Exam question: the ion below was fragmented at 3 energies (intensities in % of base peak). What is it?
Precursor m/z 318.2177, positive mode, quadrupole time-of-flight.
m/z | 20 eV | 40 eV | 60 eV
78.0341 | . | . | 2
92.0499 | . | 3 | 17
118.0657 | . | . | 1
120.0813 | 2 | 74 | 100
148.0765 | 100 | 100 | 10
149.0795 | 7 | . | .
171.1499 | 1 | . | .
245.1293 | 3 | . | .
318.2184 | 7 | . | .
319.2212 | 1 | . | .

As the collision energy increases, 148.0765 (C9H10NO+) gives way to 120.0813 (C8H10N+) as the dominant ion.
ADDUCT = [M+H]+
FRAGMENTS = 148.0765 C9H10NO+, 120.0813 C8H10N+, 92.0499 C6H6N+
FORMULA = C18H27N3O2
SMILES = CCN(CC)C(=O)C1CCCN1C(=O)CCCc1ccccn1
